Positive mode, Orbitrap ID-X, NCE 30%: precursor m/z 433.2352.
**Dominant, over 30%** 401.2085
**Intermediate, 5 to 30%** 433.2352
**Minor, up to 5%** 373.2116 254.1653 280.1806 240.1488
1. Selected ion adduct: [M+H]+
2. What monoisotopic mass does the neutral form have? 432.2274
3. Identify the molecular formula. C24H28N6O2
4. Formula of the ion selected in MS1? C24H29N6O2+
5. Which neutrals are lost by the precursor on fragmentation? CH4O (methanol) to 401.2085
6. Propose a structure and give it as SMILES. COC(=O)c1cnc(N2CCN(c3nnc(Cc4ccccc4)c(C)c3C)CC2C)cn1
